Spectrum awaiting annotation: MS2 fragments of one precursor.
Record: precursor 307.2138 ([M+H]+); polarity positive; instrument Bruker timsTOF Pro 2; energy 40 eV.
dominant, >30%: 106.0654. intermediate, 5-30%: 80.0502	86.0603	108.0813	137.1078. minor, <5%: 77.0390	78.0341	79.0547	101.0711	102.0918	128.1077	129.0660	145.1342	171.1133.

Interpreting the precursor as [M+H]+ gives M = 307.2138 - 1.0073, i.e. 306.2065 Da.
With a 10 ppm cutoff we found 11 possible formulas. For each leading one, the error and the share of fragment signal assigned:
C13H27FN4O3 -0.6 ppm, 15%
C14H31N2O3P -2.3 ppm, 21%
C16H26N4O2 +3.1 ppm, 95%
C9H23FN10O +8.1 ppm, 24%
Preferred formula C16H26N4O2 -- +3.1 ppm, RDBE 6, strongest fragment support.
The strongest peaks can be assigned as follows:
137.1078 C8H13N2+, loss of C8H14N2O2
108.0813 C7H10N+, loss of C9H17N3O2
106.0654 C7H8N+, loss of C9H19N3O2
86.0603 C4H8NO+, loss of C12H19N3O
80.0502 C5H6N+, loss of C11H21N3O2
Structural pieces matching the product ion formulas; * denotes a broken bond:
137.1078 *N(C)C(C)c1cccnc1
108.0813 *C(C)c1cccnc1
106.0654 *C(C)c1cccnc1
86.0603 *C(=O)NC(C)C
These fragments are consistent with 3-({methyl[1-(pyridin-3-yl)ethyl]carbamoyl}amino)-N-(propan-2-yl)butanamide, C16H26N4O2 (CC(C)NC(=O)CC(C)NC(=O)N(C)C(C)c1cccnc1).
